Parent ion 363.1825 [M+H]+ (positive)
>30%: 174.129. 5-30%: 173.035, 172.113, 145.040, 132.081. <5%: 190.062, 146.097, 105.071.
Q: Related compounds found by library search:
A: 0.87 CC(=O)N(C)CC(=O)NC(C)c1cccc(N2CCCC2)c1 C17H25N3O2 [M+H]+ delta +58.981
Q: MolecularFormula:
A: C21H22N4O2
Q: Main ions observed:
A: 174.129 C12H16N+, 173.035 C9H5N2O2+, 172.113 C12H14N+, 145.040 C8H5N2O+, 132.081 C9H10N+
Q: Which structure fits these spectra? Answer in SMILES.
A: C1CCCN1c1cccc(C(C)NC(=O)c2n[nH]c3ccccc3c2=O)c1
Q: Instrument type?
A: Bruker timsTOF Pro 2
Q: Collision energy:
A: 40 eV
Q: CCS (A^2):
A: 196.9
